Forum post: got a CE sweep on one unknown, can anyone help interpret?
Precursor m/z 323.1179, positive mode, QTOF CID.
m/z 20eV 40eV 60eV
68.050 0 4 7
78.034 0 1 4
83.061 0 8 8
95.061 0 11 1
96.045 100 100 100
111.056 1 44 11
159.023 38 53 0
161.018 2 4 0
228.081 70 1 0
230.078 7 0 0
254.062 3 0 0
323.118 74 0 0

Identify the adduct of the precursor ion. [M+H]+
Annotated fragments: 228.081 C9H14N3O2S+; 96.045 C5H6NO+; 95.061 C5H7N2+
Determine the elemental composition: C14H18N4O3S
Proposed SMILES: c1cc(OC2CCN(S(=O)(=O)c3c(C)cnn3C)C2)ccn1
